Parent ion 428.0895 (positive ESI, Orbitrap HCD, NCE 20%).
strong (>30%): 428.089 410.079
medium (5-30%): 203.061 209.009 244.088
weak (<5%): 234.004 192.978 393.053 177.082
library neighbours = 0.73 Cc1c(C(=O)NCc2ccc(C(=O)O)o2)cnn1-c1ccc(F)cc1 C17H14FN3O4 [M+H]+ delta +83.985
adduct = [M+H]+
neutral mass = 427.0824
formula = C21H18FN3O2S2
smiles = Cn1nc(-c2ccc(F)cc2)cc1C(=O)NCC(O)c1ccc(-c2cccs2)s1
